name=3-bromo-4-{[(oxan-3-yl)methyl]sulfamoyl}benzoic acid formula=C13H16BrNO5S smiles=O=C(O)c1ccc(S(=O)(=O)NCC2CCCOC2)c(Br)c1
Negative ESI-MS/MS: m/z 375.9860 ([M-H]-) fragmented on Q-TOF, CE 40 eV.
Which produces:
331.998 (0.75) [C12H15BrNO3S-]  268.034 (0.03)  233.923 (0.25) [C6H5BrNO2S-]  218.911 (0.26) [C6H4BrO2S-]  198.037 (0.03)  178.057 (0.04)  170.951 (0.02)  170.942 (0.03)  160.042 (0.02) [C6H10NO2S-]  154.950 (0.13) [C6H4Br-]  139.993 (0.03) [C6H4O2S-]  78.919 (1.00) [Br-]
